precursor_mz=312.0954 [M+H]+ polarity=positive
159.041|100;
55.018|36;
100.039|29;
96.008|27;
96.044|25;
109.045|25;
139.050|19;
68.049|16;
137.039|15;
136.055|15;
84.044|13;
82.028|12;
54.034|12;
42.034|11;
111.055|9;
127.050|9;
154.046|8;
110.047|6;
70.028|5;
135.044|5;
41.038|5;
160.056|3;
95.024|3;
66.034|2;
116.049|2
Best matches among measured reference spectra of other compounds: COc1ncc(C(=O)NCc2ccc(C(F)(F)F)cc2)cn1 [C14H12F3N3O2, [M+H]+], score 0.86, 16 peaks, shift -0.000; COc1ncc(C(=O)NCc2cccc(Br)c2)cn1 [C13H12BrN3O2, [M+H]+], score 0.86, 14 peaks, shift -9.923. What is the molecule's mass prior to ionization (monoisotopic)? 311.0882. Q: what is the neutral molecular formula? C14H12F3N3O2. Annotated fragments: 159.041 C8H6F3+, 139.050 C6H7N2O2+, 136.055 C8H7FN+, 109.045 C7H6F+, 42.034 C2H4N+. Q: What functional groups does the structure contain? amide; methoxy; benzene ring; pyrimidine; trifluoromethyl. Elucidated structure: COc1ncc(C(=O)NCc2ccccc2C(F)(F)F)cn1. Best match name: 2-METHOXY-N-{[2-(TRIFLUOROMETHYL)PHENYL]METHYL}PYRIMIDINE-5-CARBOXAMIDE. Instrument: Orbitrap ID-X. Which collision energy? NCE 60%.
